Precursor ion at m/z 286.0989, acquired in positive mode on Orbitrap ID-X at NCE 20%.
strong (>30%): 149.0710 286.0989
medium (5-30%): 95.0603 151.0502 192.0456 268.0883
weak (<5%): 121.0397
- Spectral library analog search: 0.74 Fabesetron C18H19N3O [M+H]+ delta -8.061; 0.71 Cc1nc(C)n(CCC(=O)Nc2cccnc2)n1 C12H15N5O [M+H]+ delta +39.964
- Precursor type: [M+H]+
- Possible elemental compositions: C15H12FN3O2 (+0.9 ppm), C12H16ClF4N (+3.1 ppm), C18H11N3O (+5.0 ppm); 16 CHNOPSFCl formulas within 5 ppm
- Chemical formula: C15H12FN3O2
- Losses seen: H2O (water) to 268.0883
- SMILES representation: O=C(Nc1cccnc1)C1CC(c2ccc(F)cc2)=NO1
